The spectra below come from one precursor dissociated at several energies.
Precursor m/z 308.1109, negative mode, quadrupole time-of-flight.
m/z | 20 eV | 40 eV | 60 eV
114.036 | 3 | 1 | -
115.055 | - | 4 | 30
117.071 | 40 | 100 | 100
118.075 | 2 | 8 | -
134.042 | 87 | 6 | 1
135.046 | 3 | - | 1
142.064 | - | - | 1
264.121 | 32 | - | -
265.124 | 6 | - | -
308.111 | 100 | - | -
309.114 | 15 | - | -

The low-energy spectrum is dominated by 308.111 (C16H16F2NO3-), the high-energy spectrum by 117.071 (C9H9-).
Adduct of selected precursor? [M-H]-. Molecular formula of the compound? C16H17F2NO3. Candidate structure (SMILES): O=C(O)C1CN(C(=O)C2(C(F)F)CC2)CC1c1ccccc1.
